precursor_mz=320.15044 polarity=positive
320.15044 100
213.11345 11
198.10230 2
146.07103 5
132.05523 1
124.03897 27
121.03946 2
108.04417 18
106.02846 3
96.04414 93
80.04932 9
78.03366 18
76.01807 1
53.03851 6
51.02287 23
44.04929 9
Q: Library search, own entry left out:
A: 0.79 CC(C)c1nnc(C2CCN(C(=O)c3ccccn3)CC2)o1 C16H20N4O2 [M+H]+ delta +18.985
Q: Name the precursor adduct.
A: [M+H]+
Q: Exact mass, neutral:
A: 319.1433
Q: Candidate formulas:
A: C18H17N5O (-0.5 ppm), C12H22ClF4N3 (-2.1 ppm), C8H23F2N7S2 (+2.3 ppm), C8H23FN5O5P (+3.4 ppm); 18 CHNOPSFCl formulas within 5 ppm
Q: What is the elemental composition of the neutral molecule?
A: C18H17N5O
Q: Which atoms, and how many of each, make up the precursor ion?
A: C18H18N5O+
Q: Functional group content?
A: amide; nitrile; pyridine; pyrrolidine
Q: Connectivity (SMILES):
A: N#Cc1ccc(N2CC3CN(C(=O)c4ccccn4)CC3C2)nc1
Q: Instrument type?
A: Orbitrap ID-X, MSn scans merged into one pseudo-MS2
Q: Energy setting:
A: merged NCE 20/40/45/60
